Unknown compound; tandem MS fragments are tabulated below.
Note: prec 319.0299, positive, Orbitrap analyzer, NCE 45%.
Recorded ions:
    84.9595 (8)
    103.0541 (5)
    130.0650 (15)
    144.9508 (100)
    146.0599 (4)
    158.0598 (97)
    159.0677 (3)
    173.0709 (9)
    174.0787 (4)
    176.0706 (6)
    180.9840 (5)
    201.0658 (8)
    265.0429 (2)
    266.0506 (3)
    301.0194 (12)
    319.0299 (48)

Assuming [M+H]+, subtracting the adduct gives 319.0299 - 1.0073 = 318.0226 Da for the neutral.
Of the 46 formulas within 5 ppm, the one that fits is C15H11ClN2O2S (-1.1 ppm, RDBE 11).
Can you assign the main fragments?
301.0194 C15H10ClN2OS+, loss of water (H2O)
173.0709 C10H9N2O+, loss of C5H3ClOS
158.0598 C10H8NO+, loss of C5H4ClNOS
144.9508 C5H2ClOS+, loss of C10H10N2O
130.0650 C9H8N+, loss of C6H4ClNO2S
Each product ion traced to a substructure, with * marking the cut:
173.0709 *NCc1cncc(-c2ccoc2)c1
158.0598 *Cc1cncc(-c2ccoc2)c1
144.9508 *C(=O)c1ccc(Cl)s1
This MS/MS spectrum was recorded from O=C(NCc1cncc(-c2ccoc2)c1)c1ccc(Cl)s1, which has the formula C15H11ClN2O2S.
